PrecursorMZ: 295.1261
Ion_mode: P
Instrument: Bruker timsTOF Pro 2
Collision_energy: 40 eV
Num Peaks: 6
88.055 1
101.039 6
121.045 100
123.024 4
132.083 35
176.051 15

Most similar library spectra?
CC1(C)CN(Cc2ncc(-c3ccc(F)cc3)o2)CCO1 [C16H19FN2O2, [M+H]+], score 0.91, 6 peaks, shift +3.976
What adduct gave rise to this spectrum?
[M+H]+
Neutral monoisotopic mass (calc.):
294.1180
Identify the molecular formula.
C15H16F2N2O2
Suggested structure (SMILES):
c1(F)ccc(-c2cnc(CN3CC(F)CC3CO)o2)cc1
